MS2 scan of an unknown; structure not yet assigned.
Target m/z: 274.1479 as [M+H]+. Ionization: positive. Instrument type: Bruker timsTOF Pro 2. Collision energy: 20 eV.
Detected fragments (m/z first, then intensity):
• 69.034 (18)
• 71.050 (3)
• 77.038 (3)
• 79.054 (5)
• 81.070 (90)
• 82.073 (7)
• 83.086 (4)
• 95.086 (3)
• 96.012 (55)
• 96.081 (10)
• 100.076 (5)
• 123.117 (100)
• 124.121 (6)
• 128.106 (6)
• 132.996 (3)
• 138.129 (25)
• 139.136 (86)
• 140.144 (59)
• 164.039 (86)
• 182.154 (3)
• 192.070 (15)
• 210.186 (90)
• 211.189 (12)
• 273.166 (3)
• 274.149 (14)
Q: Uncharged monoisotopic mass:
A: 273.1399
Q: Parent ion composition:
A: C13H24NO3S+
Q: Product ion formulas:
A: 164.039 C5H10NO3S+, 140.144 C9H18N+, 139.136 C9H17N+, 138.129 C9H16N+, 123.117 C9H15+, 96.012 CH6NO2S+, 81.070 C6H9+, 69.034 C4H5O+
Q: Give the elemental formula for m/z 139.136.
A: C9H17N+
Q: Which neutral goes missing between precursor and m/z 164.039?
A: C8H14
Q: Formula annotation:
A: C13H23NO3S
Q: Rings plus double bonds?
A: 3
Q: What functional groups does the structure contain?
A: sulfonamide
Q: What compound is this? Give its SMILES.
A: O=S(=O)(NC1CC1C1CCCCC1)C1CCOC1
Q: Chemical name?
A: N-(2-cyclohexylcyclopropyl)oxolane-3-sulfonamide
